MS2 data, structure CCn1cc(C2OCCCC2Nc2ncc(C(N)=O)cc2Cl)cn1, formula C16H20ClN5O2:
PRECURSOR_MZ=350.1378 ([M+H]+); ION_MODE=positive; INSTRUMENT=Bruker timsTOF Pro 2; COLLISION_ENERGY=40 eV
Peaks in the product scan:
strong (>30%): 109.0765 [C6H9N2+] 151.0872 [C8H11N2O+] 179.1185 [C10H15N2O+]
medium (5-30%): 81.0446 [C4H5N2+] 97.0766 [C5H9N2+] 123.0924 [C7H11N2+] 155.0017 [C6H4ClN2O+] 172.0278 [C6H7ClN3O+]
weak (<5%): 83.0490 [C5H7O+] 135.0925 [C8H11N2+] 137.0714 [C7H9N2O+]
Collision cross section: 173.5
